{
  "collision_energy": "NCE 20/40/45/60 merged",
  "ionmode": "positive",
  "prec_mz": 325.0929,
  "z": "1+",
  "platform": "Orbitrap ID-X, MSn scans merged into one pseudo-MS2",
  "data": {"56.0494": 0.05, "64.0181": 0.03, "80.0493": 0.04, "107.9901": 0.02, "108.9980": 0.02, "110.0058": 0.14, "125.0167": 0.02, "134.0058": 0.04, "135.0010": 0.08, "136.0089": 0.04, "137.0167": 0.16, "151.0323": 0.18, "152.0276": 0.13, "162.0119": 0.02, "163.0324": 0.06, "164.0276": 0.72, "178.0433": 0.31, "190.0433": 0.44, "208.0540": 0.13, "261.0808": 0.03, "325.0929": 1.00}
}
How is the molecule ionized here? [M+H]+
So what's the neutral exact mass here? 324.0856
Best-matching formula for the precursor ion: C14H15F2N4OS+
Fragment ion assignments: 190.0433 C9H8N3S+; 178.0433 C8H8N3S+; 164.0276 C7H6N3S+; 163.0324 C8H7N2S+; 152.0276 C6H6N3S+; 137.0167 C6H5N2S+; 135.0010 C6H3N2S+; 56.0494 C3H6N+
What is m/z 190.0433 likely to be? C9H8N3S+
Which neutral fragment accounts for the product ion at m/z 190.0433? C5H7F2NO
Give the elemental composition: C14H14F2N4OS
Total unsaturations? 9
Can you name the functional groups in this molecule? amide; thiophene; pyrimidine
What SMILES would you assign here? N(C(=O)C1CC(F)(F)C1)C1CN(c2ncnc3ccsc23)C1
